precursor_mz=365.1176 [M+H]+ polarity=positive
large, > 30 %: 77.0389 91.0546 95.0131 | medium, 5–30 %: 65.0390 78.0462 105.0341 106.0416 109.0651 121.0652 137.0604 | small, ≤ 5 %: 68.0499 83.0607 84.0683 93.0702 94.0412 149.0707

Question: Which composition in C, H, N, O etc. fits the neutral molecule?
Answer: C17H20N2O5S
Question: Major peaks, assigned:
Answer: 95.0131 C5H3O2+, 91.0546 C7H7+, 77.0389 C6H5+
Question: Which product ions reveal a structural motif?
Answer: 77.0389 = phenyl
Question: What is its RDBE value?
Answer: 9
Question: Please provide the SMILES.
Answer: COc1ccc(S(=O)(=O)N2CCN(C(=O)c3ccco3)CC2)cc1C
Question: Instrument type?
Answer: Bruker timsTOF Pro 2
Question: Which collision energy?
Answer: 60 eV
Question: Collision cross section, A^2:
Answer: 184.9
